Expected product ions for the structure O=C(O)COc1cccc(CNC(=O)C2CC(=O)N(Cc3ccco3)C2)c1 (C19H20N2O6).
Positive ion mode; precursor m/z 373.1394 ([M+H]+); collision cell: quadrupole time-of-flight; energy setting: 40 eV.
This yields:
strong (>30%): 81.034 165.055
medium (5-30%): 107.049
weak (<5%): 153.067 259.110
Ion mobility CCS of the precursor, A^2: 181.4
